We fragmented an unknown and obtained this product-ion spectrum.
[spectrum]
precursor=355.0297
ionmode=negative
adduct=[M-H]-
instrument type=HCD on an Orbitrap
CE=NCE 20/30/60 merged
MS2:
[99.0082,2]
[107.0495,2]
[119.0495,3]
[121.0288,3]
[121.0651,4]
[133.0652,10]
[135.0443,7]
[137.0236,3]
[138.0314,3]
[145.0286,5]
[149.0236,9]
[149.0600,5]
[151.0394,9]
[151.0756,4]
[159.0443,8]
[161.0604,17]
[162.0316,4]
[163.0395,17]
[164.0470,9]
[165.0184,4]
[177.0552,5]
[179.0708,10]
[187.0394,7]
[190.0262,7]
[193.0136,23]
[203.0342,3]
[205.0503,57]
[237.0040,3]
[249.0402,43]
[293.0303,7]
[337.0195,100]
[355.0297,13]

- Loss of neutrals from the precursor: H2O (water) to 337.0195
- Formula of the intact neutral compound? C14H12O11
- Output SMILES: C(C(=O)O)C(C(=O)O)C1c2c(cc(O)c(O)c2O)C(=O)OC1C(=O)O
- Chemical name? (2R)-2-[(3S)-3-carboxy-5,6,7-trihydroxy-1-oxo-3,4-dihydro-1H-2-benzopyran-4-yl]butanedioic acid
- Which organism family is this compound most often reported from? Phyllanthaceae
